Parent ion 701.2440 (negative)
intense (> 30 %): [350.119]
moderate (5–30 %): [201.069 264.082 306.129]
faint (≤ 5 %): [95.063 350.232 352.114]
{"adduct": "[2M-H]-", "neutral_mass": "351.1253", "formula": "C16H21N3O4S", "groups": "carboxylic acid, aniline nitrogen, sulfonamide, benzene ring, pyrazole", "smiles": "N(c1ccc(C)c(C(=O)O)c1)S(=O)(=O)c1c(C)nn(C(C)C)c1C", "instrument": "Bruker timsTOF Pro 2", "collision_energy": "stepped 20/40/60 eV", "ccs": "252.4"}
